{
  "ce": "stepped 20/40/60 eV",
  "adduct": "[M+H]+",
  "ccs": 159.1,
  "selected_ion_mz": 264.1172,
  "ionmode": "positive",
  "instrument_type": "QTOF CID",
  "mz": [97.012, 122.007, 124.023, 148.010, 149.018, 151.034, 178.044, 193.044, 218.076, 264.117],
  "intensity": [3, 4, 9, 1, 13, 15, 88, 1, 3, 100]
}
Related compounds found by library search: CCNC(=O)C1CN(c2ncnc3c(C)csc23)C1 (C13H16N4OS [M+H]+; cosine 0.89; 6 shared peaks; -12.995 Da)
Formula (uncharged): C13H17N3OS
Can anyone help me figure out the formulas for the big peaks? 178.044 C8H8N3S+, 151.034 C7H7N2S+, 149.018 C7H5N2S+
Rings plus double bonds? 7
Tentative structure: CCOC1(C)CN(c2ncnc3scc(C)c23)C1
